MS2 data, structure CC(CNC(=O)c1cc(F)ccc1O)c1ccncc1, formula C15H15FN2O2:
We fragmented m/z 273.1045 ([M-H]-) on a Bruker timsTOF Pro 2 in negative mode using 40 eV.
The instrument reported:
++ (5–30 %): 109.009 [C6H2FO-] 91.019 [C6H3O-] 166.031 [C8H5FNO2-] 104.050 [C7H6N-]. +++ (> 30 %): 111.026 [C6H4FO-] 136.021 [C7H3FNO-] 106.067 [C7H8N-] 154.032 [C7H5FNO2-].
CCS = 164.4
